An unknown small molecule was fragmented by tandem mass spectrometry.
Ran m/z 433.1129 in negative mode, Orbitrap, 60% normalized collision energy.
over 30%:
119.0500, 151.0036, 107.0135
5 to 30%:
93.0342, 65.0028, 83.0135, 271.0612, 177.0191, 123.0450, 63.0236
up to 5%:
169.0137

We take [M-H]-, so the intact neutral weighs 433.1129 + 1.0073 = 434.1202 Da.
The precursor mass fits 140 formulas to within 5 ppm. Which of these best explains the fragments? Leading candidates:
C20H17F3N4O4 0.0 ppm, 100%
C22H23FO6S +0.6 ppm, 100%
C21H22O10 -2.6 ppm, 100%
Tied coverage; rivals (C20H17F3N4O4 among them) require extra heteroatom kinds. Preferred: C21H22O10, -2.6 ppm, RDBE 11.
Reading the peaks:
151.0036 C7H3O4-, loss of C14H18O6
119.0500 C8H7O-, loss of C13H14O9
107.0135 C6H3O2-, loss of C15H18O8
93.0342 C6H5O-, loss of C15H16O9
65.0028 C4HO-, loss of C17H20O9
The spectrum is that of Prunin, C21H22O10, SMILES O=C1CC(c2ccc(O)cc2)Oc2cc(OC3OC(CO)C(O)C(O)C3O)cc(O)c21.
What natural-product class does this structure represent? Shikimates and Phenylpropanoids / Flavonoids
